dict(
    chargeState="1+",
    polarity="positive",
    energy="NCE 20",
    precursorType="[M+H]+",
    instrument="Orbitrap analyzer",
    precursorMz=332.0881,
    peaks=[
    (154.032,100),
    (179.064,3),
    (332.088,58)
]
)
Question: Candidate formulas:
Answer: C16H17N3OS2 (-1.5 ppm), C7H14F5N3O6 (+1.7 ppm), C10H20Cl2FN5S (+2.3 ppm); 36 CHNOPSFCl formulas within 5 ppm
Question: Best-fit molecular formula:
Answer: C16H17N3OS2
Question: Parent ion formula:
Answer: C16H18N3OS2+
Question: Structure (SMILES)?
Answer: Cc1nn(CCNC(=O)c2cccs2)c(C)c1-c1ccsc1
